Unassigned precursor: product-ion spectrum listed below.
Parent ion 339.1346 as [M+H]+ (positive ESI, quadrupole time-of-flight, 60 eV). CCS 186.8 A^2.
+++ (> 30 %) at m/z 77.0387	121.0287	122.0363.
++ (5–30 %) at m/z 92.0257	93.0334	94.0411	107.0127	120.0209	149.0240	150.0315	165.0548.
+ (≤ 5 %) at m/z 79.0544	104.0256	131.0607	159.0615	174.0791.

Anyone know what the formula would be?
C19H18N2O4
Output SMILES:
COc1cccc(C(=O)Nc2cccc(-c3ncc(C)o3)c2)c1OC
Compound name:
2,3-dimethoxy-N-[3-(5-methyl-1,3-oxazol-2-yl)phenyl]benzamide
